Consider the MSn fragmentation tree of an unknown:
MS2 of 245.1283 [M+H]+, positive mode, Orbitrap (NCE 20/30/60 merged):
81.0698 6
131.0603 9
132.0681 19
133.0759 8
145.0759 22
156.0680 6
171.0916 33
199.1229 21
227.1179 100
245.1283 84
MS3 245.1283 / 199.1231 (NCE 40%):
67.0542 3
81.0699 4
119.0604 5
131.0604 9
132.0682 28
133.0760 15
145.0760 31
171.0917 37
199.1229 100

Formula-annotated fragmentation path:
C14H17N2O2+, minus CH2O2 gives C13H15N2+
1. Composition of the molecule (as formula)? C14H16N2O2
2. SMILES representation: O=C(O)C1CCCCC1c1nc2ccccc2[nH]1
